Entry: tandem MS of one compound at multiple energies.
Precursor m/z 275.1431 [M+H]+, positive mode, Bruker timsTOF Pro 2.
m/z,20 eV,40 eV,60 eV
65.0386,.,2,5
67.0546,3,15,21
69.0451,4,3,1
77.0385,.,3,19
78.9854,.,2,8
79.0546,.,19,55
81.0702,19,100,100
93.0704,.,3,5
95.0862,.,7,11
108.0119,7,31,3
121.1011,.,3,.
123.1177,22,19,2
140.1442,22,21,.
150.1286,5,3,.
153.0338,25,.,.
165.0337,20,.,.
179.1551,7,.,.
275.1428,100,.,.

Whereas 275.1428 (C12H23N2O3S+) is the most intense fragment under gentle conditions, 81.0702 (C6H9+) prevails under harsh ones.
- Major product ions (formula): 140.1442 C9H18N+; 123.1177 C9H15+; 108.0119 C2H6NO2S+; 95.0862 C7H11+; 81.0702 C6H9+; 79.0546 C6H7+; 77.0385 C6H5+; 67.0546 C5H7+
- Best-fit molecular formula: C12H22N2O3S
- Structure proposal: CS(=O)(=O)NCC(=O)N1CCCC1C1CCCC1
